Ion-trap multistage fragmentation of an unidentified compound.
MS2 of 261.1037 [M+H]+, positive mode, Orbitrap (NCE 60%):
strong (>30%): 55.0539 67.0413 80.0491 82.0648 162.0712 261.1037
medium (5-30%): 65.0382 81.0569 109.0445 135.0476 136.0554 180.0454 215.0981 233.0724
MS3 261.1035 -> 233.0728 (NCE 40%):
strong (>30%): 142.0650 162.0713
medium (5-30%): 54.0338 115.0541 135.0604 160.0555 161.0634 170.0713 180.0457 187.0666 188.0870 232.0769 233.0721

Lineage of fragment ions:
C14H14FN2O2+ -(C2H4)-> C12H10FN2O2+
- State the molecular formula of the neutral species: C14H13FN2O2
- What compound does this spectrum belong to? 5-(4-cyclopropyl-1H-imidazol-1-yl)-2-fluoro-4-methylbenzoic acid
- Can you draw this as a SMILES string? Cc1cc(F)c(C(=O)O)cc1-n1cnc(C2CC2)c1
